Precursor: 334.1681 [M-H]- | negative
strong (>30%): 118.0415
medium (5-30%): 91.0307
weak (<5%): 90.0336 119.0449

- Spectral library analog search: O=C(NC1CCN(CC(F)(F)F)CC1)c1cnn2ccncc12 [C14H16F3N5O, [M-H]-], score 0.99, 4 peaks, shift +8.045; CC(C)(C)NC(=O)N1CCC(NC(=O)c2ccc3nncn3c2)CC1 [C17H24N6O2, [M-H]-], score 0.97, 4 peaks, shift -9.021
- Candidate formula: C19H21N5O
- Exercise: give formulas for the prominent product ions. 118.0415 C6H4N3-
- What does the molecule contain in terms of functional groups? amide, aniline nitrogen, benzene ring, pyridine, pyrrolidine
- SMILES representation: CC(NC(=O)c1ccc2nncn2c1)c1cccc(N2CCCC2)c1
- Compound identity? N-{1-[3-(pyrrolidin-1-yl)phenyl]ethyl}-[1,2,4]triazolo[4,3-a]pyridine-6-carboxamide
- MS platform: Bruker timsTOF Pro 2
- Energy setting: 40 eV
- CCS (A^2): 193.1
